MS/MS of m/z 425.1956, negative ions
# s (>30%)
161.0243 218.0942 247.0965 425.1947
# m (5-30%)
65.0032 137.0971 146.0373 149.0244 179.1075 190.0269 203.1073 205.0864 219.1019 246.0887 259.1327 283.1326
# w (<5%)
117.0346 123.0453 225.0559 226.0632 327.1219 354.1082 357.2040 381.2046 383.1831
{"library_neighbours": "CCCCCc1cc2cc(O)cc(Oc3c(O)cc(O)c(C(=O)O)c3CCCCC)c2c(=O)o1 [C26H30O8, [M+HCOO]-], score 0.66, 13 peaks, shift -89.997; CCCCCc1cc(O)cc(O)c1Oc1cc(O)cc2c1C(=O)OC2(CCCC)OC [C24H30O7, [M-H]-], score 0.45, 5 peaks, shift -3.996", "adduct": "[M-H]-", "formula": "C25H30O6", "groups": "phenol, benzene ring", "smiles": "CCCCCc1cc2cc(O)cc(Oc3c(O)cc(O)cc3CCCCC)c2c(=O)o1", "instrument": "Orbitrap ID-X", "collision_energy": "stepped or merged NCE 20/45/60"}
